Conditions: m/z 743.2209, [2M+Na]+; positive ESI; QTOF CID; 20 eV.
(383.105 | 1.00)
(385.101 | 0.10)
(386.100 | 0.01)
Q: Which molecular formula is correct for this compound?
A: C18H20N2O4S
